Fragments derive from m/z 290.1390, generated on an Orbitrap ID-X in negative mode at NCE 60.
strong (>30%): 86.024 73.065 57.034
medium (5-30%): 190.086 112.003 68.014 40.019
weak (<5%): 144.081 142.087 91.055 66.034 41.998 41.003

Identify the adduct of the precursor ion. [M-H]-. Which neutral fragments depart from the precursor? C5H8O2 (a Boc group, as isobutene + CO2) to 190.086. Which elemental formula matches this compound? C16H21NO4. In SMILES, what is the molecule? CC(C)(C)OC(=O)N1CC(c2ccccc2)CC1C(=O)O.
